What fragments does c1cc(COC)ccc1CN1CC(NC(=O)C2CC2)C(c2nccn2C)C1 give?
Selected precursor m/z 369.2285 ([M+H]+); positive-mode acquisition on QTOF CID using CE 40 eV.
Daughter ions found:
DOMINANT | 121.0767, 135.0814
INTERMEDIATE | 91.0550, 103.0549, 105.0705, 120.0586, 148.0881, 206.1292, 218.1294, 255.1505, 284.1761
MINOR | 109.0766
CCS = 194.7
